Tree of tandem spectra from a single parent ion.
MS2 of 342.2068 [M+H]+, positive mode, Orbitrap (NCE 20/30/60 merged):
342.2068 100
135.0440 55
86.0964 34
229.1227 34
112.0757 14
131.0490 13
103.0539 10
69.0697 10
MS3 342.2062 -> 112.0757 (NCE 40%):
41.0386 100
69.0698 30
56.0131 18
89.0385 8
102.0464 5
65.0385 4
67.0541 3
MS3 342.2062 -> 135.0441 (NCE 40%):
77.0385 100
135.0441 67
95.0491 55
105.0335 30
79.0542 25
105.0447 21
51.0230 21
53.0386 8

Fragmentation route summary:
C21H28NO3+ -(C15H18O2)-> C6H10NO+
C21H28NO3+ -(C13H21NO)-> C8H7O2+
1. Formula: C21H27NO3
2. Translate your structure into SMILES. O=C(C=CCCCCC=Cc1ccc2c(c1)OCO2)N1CCCCC1
3. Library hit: Pipernonaline
4. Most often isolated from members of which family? Piperaceae
